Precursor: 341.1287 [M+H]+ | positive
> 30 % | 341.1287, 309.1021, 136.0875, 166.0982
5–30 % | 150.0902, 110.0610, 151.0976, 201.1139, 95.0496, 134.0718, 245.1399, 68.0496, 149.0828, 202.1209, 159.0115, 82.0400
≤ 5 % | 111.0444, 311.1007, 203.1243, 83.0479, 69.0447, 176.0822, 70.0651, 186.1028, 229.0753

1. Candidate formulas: C12H14F2N8O2 (+1.9 ppm), C19H17FN2O3 (-2.6 ppm), C14H20N4O4S (+2.6 ppm), C16H27Cl2FS (+5.8 ppm); 71 CHNOPSFCl formulas within 10 ppm
2. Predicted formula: C14H20N4O4S
3. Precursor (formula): C14H21N4O4S+
4. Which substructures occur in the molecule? methoxy, sulfonamide, furan
5. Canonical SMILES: COCc1nc2n(n1)CCCC2NS(=O)(=O)c1cc(C)oc1C
6. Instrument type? Bruker timsTOF Pro 2
7. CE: stepped 20/40/60 eV
8. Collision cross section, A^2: 178.4
